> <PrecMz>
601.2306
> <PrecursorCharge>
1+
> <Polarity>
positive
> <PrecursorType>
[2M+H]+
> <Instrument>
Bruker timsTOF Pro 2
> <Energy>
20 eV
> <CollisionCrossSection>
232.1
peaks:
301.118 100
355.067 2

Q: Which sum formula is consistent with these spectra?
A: C16H16N2O4
Q: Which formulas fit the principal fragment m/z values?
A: 301.118 C16H17N2O4+
